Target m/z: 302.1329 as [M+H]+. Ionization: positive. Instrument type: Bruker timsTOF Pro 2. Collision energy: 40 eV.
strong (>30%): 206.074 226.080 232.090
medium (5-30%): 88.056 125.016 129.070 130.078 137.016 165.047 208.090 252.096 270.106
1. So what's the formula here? C15H21ClFNO2
2. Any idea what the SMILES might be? COCC(O)CN1CCC(F)(c2cccc(Cl)c2)CC1
